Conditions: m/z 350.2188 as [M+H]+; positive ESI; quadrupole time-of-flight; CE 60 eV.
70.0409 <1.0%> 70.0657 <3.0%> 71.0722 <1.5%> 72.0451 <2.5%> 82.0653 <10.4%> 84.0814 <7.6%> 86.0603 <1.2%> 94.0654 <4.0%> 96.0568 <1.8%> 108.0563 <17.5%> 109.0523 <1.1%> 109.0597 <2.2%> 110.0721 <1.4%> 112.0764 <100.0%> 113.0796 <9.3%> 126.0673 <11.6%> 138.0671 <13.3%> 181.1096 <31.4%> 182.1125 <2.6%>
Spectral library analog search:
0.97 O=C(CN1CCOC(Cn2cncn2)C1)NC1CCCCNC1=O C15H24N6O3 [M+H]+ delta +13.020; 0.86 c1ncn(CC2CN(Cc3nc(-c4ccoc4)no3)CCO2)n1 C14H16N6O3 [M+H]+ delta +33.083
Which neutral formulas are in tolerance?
C17H27N5O3 (+0.4 ppm), C12H27F4N5O2 (+4.1 ppm), C15H24FN9 (-6.7 ppm); 18 CHNOPSFCl formulas within 10 ppm
Candidate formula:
C17H27N5O3
From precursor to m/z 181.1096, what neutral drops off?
C9H15NO2
Which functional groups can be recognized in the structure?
amide, tertiary amine, morpholine
What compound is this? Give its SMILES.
O=C(CN1CCOC(Cn2cncn2)C1)N1CCOC2CCCCC21
